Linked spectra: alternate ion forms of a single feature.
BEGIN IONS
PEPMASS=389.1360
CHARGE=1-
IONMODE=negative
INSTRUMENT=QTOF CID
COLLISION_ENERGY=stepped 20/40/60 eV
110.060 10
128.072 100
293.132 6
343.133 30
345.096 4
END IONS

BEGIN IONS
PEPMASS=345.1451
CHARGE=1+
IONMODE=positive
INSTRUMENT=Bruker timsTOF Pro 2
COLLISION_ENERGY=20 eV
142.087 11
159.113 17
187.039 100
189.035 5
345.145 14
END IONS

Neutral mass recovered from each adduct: 344.1378 from 389.1360 as [M+HCOO]-, 344.1378 from 345.1451 as [M+H]+.
FORMULA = C16H22F2N2O2S
FRAGMENTS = from the [M+HCOO]- precursor, 343.133 C16H21F2N2O2S-, 128.072 C6H10NO2-, 110.060 C6H8NO-
SMILES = O=C(N)C1(CNC(C)c2ccc(SC(F)F)cc2)CCOCC1
